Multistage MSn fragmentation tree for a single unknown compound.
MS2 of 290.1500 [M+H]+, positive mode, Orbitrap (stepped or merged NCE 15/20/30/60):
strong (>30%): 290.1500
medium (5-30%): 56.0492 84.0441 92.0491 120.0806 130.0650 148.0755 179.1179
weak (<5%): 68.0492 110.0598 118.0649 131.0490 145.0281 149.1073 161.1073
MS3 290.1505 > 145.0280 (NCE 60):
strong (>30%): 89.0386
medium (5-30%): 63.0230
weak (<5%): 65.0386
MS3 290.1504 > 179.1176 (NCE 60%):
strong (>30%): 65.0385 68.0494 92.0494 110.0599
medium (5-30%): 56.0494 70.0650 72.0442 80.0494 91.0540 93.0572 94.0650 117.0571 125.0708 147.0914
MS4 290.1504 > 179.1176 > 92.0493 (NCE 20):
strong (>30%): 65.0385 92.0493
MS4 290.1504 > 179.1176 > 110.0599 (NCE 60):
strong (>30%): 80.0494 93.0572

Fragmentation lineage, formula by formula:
C15H20N3O3+ -(C5H5NO2)-> C10H15N2O+ -(C4H9NO)-> C6H6N+
C15H20N3O3+ -(C5H5NO2)-> C10H15N2O+ -(C4H7N)-> C6H8NO+
formula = C15H19N3O3
smiles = CN(C(=O)C1CCC(=O)N1)C1CCOC1c1cccnc1
